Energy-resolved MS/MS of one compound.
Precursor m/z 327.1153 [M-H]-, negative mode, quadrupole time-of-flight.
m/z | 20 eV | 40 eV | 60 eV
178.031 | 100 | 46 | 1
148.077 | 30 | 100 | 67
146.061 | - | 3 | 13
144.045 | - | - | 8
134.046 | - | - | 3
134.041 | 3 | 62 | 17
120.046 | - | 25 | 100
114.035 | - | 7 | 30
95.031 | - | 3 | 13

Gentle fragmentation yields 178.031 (C9H5FNO2-) as the main ion, while stronger fragmentation makes 120.046 (C7H6NO-) the main ion.
What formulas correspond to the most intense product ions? 178.031 C9H5FNO2-; 148.077 C9H10NO-; 146.061 C9H8NO-; 134.041 C8H5FN-; 120.046 C7H6NO-; 114.035 C8H4N-; 95.031 C6H4F-
Elemental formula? C18H17FN2O3
In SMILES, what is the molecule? O=C(NCC(=O)N1CCCc2cccc(O)c21)c1cccc(F)c1
